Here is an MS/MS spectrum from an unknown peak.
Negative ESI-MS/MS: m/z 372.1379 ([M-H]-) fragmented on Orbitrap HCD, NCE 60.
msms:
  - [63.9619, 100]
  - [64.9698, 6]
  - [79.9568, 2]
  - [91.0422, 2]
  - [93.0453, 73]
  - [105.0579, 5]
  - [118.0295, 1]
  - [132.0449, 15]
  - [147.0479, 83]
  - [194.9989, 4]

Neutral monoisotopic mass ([M-H]-): 372.1379 + 1.0073 = 373.1452 Da
For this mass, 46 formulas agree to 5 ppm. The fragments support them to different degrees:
C13H24N7O2PS +0.5 ppm, 98%
C12H20FN9O2S +1.9 ppm, 98%
C19H23N3O3S -2.2 ppm, 100%
C19H23N3O3S explains m/z 79.9568 as O3S-, a fragment for which C13H24N7O2PS has no subformula.
Top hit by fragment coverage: C19H23N3O3S [-2.2 ppm, RDBE 10]
Working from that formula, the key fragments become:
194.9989 C8H5NO3S-, loss of C11H17N2
147.0479 C6H11O2S-, loss of C13H11N3O
132.0449 C8H6NO-, loss of C11H16N2O2S
105.0579 C7H7N-, loss of C12H15N2O3S
93.0453 C5H5N2-, loss of C14H17NO3S
64.9698 HO2S-, loss of C19H21N3O
63.9619 O2S-, loss of C19H22N3O
Parts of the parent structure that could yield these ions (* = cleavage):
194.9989 *C(=O)Nc1cccc(CS(*)(=O)=O)c1
147.0479 *S(=O)(=O)C1CCCCC1
132.0449 *Cc1cccc(NC(*)=O)c1
105.0579 *Cc1cccc(N*)c1
These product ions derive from O=C(Nc1cccnc1)Nc1cccc(CS(=O)(=O)C2CCCCC2)c1, molecular formula C19H23N3O3S.
